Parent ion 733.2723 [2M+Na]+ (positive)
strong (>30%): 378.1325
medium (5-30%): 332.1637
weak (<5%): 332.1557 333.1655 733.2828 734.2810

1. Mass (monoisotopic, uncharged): 355.1420
2. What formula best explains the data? C20H21NO5
3. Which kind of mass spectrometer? Bruker timsTOF Pro 2
4. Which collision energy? 20 eV
5. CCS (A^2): 261.6
